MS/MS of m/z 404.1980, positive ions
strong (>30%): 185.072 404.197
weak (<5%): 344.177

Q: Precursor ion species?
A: [M+H]+
Q: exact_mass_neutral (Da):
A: 403.1896
Q: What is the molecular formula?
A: C24H25N3O3
Q: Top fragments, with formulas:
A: 185.072 C11H9N2O+
Q: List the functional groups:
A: ester; amide; methoxy; benzene ring; piperidine; pyrazole
Q: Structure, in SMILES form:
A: COC(=O)C1(c2ccccc2)CCN(C(=O)c2cn(-c3ccccc3)nc2C)CC1
Q: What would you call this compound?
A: methyl 1-(3-methyl-1-phenyl-1H-pyrazole-4-carbonyl)-4-phenylpiperidine-4-carboxylate
Q: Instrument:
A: Bruker timsTOF Pro 2
Q: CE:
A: 20 eV
Q: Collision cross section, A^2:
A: 205.3
